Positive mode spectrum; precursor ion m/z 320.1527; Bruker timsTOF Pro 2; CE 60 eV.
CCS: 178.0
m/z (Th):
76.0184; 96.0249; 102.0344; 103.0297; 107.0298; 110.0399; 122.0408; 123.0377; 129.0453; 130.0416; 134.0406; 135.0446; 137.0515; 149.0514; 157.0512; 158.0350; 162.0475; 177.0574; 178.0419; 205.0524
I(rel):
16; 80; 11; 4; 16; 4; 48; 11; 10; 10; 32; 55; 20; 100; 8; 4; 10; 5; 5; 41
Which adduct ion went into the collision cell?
[M+H]+
Write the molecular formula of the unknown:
C15H18FN5O2
Inferred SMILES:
CC(C)OC1CN(C(=O)Nc2ccn(-c3ncccc3F)n2)C1
